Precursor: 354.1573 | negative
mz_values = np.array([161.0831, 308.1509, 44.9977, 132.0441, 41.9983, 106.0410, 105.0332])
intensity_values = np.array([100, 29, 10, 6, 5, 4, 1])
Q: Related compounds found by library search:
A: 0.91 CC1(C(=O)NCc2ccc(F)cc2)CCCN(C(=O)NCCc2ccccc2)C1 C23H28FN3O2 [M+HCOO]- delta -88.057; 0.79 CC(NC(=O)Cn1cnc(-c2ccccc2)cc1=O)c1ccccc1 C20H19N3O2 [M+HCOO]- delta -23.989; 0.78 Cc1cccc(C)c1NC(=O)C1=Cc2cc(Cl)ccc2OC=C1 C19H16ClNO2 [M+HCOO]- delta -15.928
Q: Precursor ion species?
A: [M+HCOO]-
Q: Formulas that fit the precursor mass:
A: C17H19N5O (+0.4 ppm), C9H20F5N5O (+1.0 ppm), C14H20FN5O2 (-3.3 ppm), C12H19F4N5 (+4.7 ppm), C15H24N3O2P (-4.9 ppm); 11 CHNOPSFCl formulas within 5 ppm
Q: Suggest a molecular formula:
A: C17H19N5O
Q: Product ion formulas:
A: 308.1509 C17H18N5O-; 161.0831 C8H9N4-; 132.0441 C6H4N4-; 41.9983 CNO-
Q: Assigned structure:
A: CCc1nc2c(NC(=O)NCCc3ccccc3)cccn2n1
Q: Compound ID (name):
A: 3-{2-ETHYL-[1,2,4]TRIAZOLO[1,5-A]PYRIDIN-8-YL}-1-(2-PHENYLETHYL)UREA
Q: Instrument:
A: Orbitrap ID-X, MSn scans merged into one pseudo-MS2
Q: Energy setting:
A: stepped or merged NCE 15/20/40/60
